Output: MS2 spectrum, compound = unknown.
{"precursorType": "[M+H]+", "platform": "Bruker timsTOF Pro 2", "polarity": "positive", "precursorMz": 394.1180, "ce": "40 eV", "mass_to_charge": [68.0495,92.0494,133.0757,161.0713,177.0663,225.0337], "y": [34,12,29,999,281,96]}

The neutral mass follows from [M+H]+ as 394.1180 - 1.0073 = 393.1107 Da.
150 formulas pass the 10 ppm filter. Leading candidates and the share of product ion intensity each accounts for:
C12H15F4N9S 0.0 ppm, 100%
C16H19N5O5S +0.1 ppm, 100%
C14H13F2N9O3 -0.6 ppm, 100%
C24H15N3O3 -1.6 ppm, 100%
Equally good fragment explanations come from C16H19N5O5S and C24H15N3O3. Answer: C16H19N5O5S, with +0.1 ppm error and RDBE 10.
Fragment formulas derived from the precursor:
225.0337 C9H9N2O3S+, loss of C7H11N3O2
161.0713 C9H9N2O+, loss of C7H11N3O4S
68.0495 C4H6N+, loss of C12H14N4O5S
The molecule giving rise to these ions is Cc1noc(C2CC(O)CN2S(=O)(=O)c2ccc3c(c2)n(C)c(=O)n3C)n1 (C16H19N5O5S).
